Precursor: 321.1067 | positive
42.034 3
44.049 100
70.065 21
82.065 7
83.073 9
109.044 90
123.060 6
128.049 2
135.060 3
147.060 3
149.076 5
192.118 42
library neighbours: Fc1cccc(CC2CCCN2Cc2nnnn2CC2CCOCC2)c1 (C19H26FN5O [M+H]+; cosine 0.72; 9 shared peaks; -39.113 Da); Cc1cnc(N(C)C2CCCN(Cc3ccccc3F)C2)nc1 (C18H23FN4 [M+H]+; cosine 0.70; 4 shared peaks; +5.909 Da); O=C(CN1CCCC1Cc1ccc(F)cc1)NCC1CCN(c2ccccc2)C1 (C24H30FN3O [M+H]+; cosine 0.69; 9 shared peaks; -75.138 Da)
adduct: [M+H]+
candidate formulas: C16H17FN2O2S (-0.2 ppm), C7H19F2N6O2PS (-0.5 ppm), C8H21FN4O4S2 (+1.9 ppm), C11H12F4N6O (-4.5 ppm); 33 CHNOPSFCl formulas within 5 ppm
formula: C16H17FN2O2S
fragments: 192.118 C12H15FN+; 149.076 C10H10F+; 123.060 C8H8F+; 109.044 C7H6F+; 83.073 C5H9N+; 82.065 C5H8N+; 70.065 C4H8N+; 44.049 C2H6N+
smiles: O=C(O)c1csc(CN2CCCC2Cc2ccc(F)cc2)n1
instrument: Orbitrap ID-X
collision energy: 60% (normalized)
